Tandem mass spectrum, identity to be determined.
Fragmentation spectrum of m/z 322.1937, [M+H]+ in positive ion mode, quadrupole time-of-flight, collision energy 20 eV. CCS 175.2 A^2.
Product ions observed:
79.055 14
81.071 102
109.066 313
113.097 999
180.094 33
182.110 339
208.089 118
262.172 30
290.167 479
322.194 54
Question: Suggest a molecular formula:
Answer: C17H24FN3O2
Question: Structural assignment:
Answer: COC1(C(=O)N2CCN(c3cccc(F)n3)CC2)CCCCC1
Question: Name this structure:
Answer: 1-(6-fluoropyridin-2-yl)-4-(1-methoxycyclohexanecarbonyl)piperazine
